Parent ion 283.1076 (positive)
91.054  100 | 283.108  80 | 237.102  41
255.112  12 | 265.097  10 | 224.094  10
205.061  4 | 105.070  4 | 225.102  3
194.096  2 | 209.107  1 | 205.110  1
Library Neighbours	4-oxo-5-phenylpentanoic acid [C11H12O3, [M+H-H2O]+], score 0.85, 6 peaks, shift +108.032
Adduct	[M+H]+
Candidate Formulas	C8H15F5N2O3 (+0.1 ppm), C16H14N2O3 (-0.4 ppm), C7H16FN6O3P (-0.8 ppm), C11H17F3N2OS (-3.7 ppm), C11H14F4N2O2 (+4.2 ppm); 17 CHNOPSFCl formulas within 5 ppm
Formula	C16H14N2O3
Class	Indazoles
Name	bendazac
Smiles	c1(OCC(=O)O)nn(Cc2ccccc2)c2ccccc12
Instrument	Orbitrap ID-X
Collision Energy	NCE 20
